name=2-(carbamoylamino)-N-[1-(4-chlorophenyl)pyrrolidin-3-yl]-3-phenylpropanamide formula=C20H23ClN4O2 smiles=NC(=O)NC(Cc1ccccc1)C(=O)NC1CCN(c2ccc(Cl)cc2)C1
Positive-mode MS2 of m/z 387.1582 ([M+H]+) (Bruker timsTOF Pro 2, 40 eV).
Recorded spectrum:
S (over 30%): [120.081; 180.058]
M (5 to 30%): [197.085; 103.055]
W (up to 5%): [163.087; 140.026; 138.011; 179.048; 178.042; 370.132]
Ion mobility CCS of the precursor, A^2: 195.1
